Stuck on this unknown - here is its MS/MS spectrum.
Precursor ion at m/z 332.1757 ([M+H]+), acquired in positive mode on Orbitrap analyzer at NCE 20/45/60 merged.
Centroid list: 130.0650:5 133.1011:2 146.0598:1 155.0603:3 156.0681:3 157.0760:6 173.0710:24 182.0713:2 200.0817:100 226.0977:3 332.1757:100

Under [M+H]+, neutral M equals 332.1757 - 1.0073 = 331.1684 Da.
17 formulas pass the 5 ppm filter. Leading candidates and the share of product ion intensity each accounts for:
C21H21N3O -0.1 ppm, 100%
C13H23ClFN7 -1.0 ppm, 89%
C18H22FN3O2 -3.6 ppm, 100%
C9H24F2N7O2P -3.9 ppm, 94%
Tie-break: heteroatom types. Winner C21H21N3O (-0.1 ppm, RDBE 13); runner-up C18H22FN3O2 needs more element kinds.
Top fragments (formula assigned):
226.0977 C13H12N3O+, loss of C8H10
200.0817 C11H10N3O+, loss of C10H12
157.0760 C10H9N2+, loss of C11H13NO
156.0681 C10H8N2+, loss of C11H14NO
130.0650 C9H8N+, loss of C12H14N2O
Q: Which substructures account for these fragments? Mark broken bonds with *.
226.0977 *C(C)NC(=O)c1ccc(-c2cccnc2)nc1
200.0817 *NC(=O)c1ccc(-c2cccnc2)nc1
157.0760 *c1ccc(-c2cccnc2)nc1
156.0681 *c1ccc(-c2cccnc2)nc1
It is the C21H21N3O compound drawn as Cc1ccc(C(C)NC(=O)c2ccc(-c3cccnc3)nc2)c(C)c1.
